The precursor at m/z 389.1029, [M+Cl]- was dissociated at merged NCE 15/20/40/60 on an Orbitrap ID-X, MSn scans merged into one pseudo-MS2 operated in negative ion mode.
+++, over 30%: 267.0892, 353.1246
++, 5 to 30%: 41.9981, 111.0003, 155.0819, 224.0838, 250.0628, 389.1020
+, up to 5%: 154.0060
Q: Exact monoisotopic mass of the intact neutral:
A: 354.1346
Q: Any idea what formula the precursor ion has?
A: C17H23Cl2N2O4-
Q: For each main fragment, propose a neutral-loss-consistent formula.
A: 353.1246 C17H22ClN2O4-, 267.0892 C13H16ClN2O2-, 41.9981 CNO-
Q: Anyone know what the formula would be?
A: C17H23ClN2O4
Q: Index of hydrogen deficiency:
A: 7
Q: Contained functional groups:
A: ester, amide, methoxy, benzene ring, aryl chloride
Q: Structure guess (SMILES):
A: COC(=O)CCNC(=O)C(CC(C)C)NC(=O)c1ccc(Cl)cc1
